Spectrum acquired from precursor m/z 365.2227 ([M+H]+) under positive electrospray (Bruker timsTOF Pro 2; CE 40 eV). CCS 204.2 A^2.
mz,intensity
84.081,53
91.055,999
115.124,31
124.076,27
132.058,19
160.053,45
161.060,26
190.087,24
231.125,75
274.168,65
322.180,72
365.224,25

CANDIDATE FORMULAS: C23H28N2O2 (+0.9 ppm), C21H33O3P (-3.6 ppm), C18H34FO4P (-6.7 ppm); 33 CHNOPSFCl formulas within 10 ppm
FORMULA: C23H28N2O2
PRECURSOR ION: C23H29N2O2+
FRAGMENTS: 322.180 C21H24NO2+; 274.168 C16H22N2O2+; 231.125 C14H17NO2+; 91.055 C7H7+; 84.081 C5H10N+
DIAGNOSTIC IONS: 91.055 = benzyl/tropylium
NAME: 2-[4-(benzyloxy)phenyl]-N-methyl-N-[(1-methylazetidin-3-yl)methyl]cyclopropane-1-carboxamide
SMILES: CN1CC(CN(C)C(=O)C2CC2c2ccc(OCc3ccccc3)cc2)C1
